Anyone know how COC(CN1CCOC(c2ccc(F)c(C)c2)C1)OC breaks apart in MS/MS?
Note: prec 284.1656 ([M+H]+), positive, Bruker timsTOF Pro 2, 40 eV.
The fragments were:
s, > 30 %: 167.0870 [C10H12FO+], 137.0766 [C9H10F+], 135.0600 [C9H8F+], 123.0609 [C8H8F+], 119.0860 [C9H11+], 117.0703 [C9H9+], 115.0547 [C9H7+], 109.0454 [C7H6F+]. m, 5–30 %: 220.1135 [C13H15FNO+], 178.1029 [C11H13FN+], 176.0874 [C11H11FN+], 162.0723 [C10H9FN+], 146.0533 [C10H7F+], 134.0527 [C9H7F+], 133.0452 [C9H6F+], 91.0551.
